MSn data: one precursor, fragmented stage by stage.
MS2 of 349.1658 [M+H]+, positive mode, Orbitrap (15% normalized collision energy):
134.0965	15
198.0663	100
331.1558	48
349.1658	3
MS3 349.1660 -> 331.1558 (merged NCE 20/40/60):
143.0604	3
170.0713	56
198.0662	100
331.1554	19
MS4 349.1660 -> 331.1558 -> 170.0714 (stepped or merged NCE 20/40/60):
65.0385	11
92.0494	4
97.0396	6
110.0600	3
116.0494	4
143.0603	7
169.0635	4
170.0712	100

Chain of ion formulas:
C20H21N4O2+ -(H2O)-> C20H19N4O+ -(C10H11NO)-> C10H8N3+
1. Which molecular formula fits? C20H20N4O2
2. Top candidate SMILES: c1(Nc2ncccn2)ccc(C(=O)NC(C)C(O)c2ccccc2)cc1
